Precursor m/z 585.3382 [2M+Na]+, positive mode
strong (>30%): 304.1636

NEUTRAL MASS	281.1739
FORMULA	C14H23N3O3
INSTRUMENT	Bruker timsTOF Pro 2
COLLISION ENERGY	20 eV
CCS	230.1
